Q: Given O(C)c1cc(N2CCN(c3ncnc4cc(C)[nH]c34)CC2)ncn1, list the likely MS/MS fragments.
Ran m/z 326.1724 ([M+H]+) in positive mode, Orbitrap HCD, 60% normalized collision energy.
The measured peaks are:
strong (>30%): 111.0549 [C5H7N2O+] 137.0707 [C7H9N2O+] 152.0815 [C7H10N3O+] 175.0978 [C9H11N4+] 178.0974 [C9H12N3O+]
medium (5-30%): 44.0493 [C2H6N+] 96.0439 109.0756 134.0710 [C7H8N3+] 148.0866 [C8H10N3+] 201.1134 [C11H13N4+]
weak (<5%): 70.0647 [C4H8N+] 107.0599 132.0552 [C7H6N3+]
